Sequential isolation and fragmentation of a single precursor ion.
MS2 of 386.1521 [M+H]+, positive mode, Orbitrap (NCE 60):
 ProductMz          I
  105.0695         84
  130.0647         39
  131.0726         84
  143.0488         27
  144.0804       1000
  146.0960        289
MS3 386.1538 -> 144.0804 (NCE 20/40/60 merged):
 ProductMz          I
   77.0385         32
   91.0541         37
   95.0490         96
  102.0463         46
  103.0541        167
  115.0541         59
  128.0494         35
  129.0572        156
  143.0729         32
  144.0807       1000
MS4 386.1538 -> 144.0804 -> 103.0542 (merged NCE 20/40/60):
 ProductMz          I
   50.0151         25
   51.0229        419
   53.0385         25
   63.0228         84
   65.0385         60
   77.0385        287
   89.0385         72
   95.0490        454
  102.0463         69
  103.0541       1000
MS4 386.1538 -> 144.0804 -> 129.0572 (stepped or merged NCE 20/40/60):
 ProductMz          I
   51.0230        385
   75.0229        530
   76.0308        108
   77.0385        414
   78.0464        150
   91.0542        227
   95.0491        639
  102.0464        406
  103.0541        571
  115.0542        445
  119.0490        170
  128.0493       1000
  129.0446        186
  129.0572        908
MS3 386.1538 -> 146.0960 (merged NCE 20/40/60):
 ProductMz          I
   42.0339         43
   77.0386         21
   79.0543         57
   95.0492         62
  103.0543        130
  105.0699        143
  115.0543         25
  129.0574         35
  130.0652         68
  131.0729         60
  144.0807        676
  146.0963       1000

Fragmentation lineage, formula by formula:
C20H24N3O3S+ -(C10H14N2O3S)-> C10H10N+ -(C2H3N)-> C8H7+
C20H24N3O3S+ -(C10H14N2O3S)-> C10H10N+ -(CH3)-> C9H7N+
C20H24N3O3S+ -(C10H12N2O3S)-> C10H12N+
FORMULA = C20H23N3O3S
SMILES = CN1Cc2ccccc2C(NC(=O)c2cc3c(c(S(N)(=O)=O)c2)CCC3)C1
